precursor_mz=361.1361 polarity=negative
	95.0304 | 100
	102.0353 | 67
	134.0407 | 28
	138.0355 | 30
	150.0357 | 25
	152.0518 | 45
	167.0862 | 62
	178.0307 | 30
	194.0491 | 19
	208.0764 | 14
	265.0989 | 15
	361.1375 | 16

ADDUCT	[M-H]-
FORMULA	C22H19FN2O2
SMILES	O=C(CNC(=O)c1ccc(F)cc1)NC(c1ccccc1)c1ccccc1
INSTRUMENT	Bruker timsTOF Pro 2
COLLISION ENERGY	40 eV
CCS	189.9
